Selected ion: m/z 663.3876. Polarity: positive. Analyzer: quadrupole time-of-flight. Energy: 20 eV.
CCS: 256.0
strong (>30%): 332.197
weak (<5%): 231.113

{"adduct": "[2M+H]+", "neutral_mass": "331.1896", "formula": "C18H25N3O3", "fragments": "332.197 C18H26N3O3+", "groups": "amide, alcohol, benzene ring, imidazole", "smiles": "CC(C)(C)Cn1c(=O)[nH]c2cccc(C(=O)NCC3CC(O)C3)c21"}
